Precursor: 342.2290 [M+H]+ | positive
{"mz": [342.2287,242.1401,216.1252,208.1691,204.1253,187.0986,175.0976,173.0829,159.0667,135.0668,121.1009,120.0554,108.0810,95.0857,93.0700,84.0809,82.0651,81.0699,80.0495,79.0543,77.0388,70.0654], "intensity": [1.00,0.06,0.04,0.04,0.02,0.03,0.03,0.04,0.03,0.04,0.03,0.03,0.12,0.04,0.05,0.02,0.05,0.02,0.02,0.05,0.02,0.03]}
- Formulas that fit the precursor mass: C11H29ClFN9 (-0.4 ppm), C19H27N5O (+0.5 ppm), C18H32ClN3O (-4.9 ppm), C13H29F2N5O3 (-6.2 ppm); 19 CHNOPSFCl formulas within 10 ppm
- Based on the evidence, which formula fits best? C19H27N5O
- Identify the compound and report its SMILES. c1cn2nc(NC3CCN(CC4CCC5(CCCC5)O4)C3)ccc2n1
- What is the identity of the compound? N-{imidazo[1,2-b]pyridazin-6-yl}-1-({1-oxaspiro[4.4]nonan-2-yl}methyl)pyrrolidin-3-amine
- Which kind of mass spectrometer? Bruker timsTOF Pro 2
- Energy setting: 20/40/60 eV combined
- Collision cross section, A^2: 179.3
